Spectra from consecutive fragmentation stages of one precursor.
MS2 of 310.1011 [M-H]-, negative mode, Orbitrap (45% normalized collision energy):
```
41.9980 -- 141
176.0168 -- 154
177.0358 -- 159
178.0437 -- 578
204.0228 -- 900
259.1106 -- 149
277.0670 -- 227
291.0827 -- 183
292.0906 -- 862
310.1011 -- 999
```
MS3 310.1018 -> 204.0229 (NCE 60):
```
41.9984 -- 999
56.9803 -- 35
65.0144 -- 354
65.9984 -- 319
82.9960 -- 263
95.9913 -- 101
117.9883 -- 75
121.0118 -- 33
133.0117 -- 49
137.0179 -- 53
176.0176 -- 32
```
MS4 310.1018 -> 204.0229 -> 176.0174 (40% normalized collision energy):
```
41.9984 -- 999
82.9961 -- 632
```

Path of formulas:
C17H16N3OS- -(C8H10)-> C9H6N3OS- -(N2)-> C9H6NOS-
Q: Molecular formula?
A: C17H17N3OS
Q: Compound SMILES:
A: CCc1ccc(C(=O)Nc2cc(-c3ccn[nH]3)sc2C)cc1
Q: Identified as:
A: 4-ETHYL-N-[2-METHYL-5-(1H-PYRAZOL-5-YL)THIOPHEN-3-YL]BENZAMIDE
